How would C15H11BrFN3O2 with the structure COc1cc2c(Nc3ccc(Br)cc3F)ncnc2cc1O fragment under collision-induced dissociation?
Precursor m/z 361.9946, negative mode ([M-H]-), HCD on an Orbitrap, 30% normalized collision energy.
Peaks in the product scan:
#mass/charge  RelativeIntensity  label
78.919  0.13  Br-
262.062  0.12  C15H8N3O2-
326.965  1.00  C14H6BrN3O2-
341.988  0.45  C15H9BrN3O2-
346.971  0.03  C14H7BrFN3O2-
361.994  0.04  C15H10BrFN3O2-
